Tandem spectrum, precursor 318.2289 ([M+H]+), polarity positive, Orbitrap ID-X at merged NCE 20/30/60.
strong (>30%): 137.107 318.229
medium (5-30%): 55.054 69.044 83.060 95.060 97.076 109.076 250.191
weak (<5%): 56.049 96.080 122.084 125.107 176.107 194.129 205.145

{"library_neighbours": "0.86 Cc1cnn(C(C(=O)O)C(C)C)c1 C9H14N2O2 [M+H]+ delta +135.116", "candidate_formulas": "C17H27N5O (+0.2 ppm), C14H28FN5O2 (-3.4 ppm), C12H27F4N5 (+4.3 ppm), C16H31NO5 (+4.4 ppm); 5 CHNOPSFCl formulas within 5 ppm", "formula": "C17H27N5O", "smiles": "CC(C)c1cnn(C)c1CNC1CC(Cn2ccnc2)CC1O"}
